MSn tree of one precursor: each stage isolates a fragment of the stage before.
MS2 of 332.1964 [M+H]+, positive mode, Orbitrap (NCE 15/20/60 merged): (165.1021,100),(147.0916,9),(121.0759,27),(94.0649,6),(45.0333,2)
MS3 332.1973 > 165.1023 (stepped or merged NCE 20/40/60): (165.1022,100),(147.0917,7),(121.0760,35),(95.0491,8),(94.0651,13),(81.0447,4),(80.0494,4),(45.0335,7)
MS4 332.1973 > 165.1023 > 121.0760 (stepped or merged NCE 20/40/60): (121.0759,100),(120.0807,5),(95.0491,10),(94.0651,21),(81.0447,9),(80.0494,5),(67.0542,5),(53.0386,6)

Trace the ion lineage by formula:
C18H26N3O3+ -(C9H13NO2)-> C9H13N2O+ -(C2H4O)-> C7H9N2+
What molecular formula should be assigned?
C18H25N3O3
Structural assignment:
COc1ccc(OC)c(CNC2CCCc3c2cnn3CCO)c1
